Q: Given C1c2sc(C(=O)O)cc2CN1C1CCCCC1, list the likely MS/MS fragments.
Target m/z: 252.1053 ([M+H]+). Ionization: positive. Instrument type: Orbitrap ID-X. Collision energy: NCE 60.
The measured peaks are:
mz,intensity,formula
55.0540,999,C4H7+
65.0384,149,C5H5+
83.0853,134,C6H11+
99.0262,508,C5H7S+
111.0262,129,C6H7S+
125.0056,119,C6H5OS+
127.0212,298,C6H7OS+
155.0162,524,C7H7O2S+
